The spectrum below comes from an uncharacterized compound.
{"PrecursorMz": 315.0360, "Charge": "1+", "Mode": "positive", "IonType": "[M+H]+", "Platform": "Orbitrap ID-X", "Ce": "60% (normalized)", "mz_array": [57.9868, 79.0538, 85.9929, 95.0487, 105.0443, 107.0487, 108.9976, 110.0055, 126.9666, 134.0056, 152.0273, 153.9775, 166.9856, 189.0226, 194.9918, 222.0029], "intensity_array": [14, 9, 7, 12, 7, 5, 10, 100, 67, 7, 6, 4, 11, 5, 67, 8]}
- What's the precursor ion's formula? C14H11N4OS2+
- Label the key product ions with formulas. 107.0487 C7H7O+; 95.0487 C6H7O+; 79.0538 C6H7+
- Label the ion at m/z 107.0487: C7H7O+
- What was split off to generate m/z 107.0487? C7H4N4S2
- Formula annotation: C14H10N4OS2
- What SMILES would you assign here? c1ccc(OCc2nn3c(-c4cccs4)nnc3s2)cc1
